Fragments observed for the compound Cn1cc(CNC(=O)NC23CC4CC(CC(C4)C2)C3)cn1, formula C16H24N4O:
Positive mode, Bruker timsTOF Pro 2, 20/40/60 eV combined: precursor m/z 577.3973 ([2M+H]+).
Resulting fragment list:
(289.2025; 1.00); (83.0603; 0.13); (138.0652; 0.05); (135.1168; 0.04); (207.1497; 0.02)
CCS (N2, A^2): 249.8
